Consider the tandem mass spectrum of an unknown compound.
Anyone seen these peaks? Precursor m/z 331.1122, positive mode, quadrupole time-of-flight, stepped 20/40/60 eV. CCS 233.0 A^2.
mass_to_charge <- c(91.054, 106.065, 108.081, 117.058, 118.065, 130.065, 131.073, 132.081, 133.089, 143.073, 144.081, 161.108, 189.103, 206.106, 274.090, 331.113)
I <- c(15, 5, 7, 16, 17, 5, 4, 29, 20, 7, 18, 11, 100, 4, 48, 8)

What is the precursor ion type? [M+H]+
What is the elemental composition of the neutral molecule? C17H18N2O3S
Top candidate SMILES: O=C1NCCC1Nc1cccc(CS(=O)(=O)c2ccccc2)c1
